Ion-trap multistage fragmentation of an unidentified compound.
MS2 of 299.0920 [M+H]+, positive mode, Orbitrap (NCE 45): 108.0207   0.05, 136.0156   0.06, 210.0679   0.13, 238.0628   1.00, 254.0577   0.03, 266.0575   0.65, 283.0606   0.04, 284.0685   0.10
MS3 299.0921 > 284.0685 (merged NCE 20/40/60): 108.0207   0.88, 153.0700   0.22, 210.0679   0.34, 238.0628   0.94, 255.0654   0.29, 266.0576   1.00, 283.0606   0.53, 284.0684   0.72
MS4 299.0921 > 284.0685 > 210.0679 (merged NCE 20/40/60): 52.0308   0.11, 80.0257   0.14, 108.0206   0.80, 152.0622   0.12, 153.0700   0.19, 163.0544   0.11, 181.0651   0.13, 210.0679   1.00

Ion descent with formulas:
C17H15O5+ -(CH3)-> C16H12O5+ -(C2H2O3)-> C14H10O2+
Which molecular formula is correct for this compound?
C17H14O5
Best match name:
Mosloflavone
Propose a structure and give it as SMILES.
COc1cc2oc(-c3ccccc3)cc(=O)c2c(O)c1OC
List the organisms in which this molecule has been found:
Muntingia calabura, Mosla soochowensis, Mosla soochouensis, among others
